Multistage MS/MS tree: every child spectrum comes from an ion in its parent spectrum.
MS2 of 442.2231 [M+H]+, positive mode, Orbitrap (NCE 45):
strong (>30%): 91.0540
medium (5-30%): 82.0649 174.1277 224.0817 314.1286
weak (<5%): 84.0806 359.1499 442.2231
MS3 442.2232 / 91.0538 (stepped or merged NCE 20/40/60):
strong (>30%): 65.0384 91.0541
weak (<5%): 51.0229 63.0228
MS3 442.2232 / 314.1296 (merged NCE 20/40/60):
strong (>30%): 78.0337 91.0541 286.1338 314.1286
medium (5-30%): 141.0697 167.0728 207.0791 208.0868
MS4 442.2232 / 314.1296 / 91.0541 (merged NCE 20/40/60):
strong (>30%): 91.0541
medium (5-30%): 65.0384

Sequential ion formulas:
C26H28N5O2+, minus C19H21N5O2 gives C7H7+
1. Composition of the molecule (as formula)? C26H27N5O2
2. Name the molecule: N-(1-BENZYLPIPERIDIN-4-YL)-2-{2-OXO-3-PHENYL-1H,2H,3H-IMIDAZO[4,5-B]PYRIDIN-1-YL}ACETAMIDE
3. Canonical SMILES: O=C(Cn1c(=O)n(-c2ccccc2)c2ncccc21)NC1CCN(Cc2ccccc2)CC1
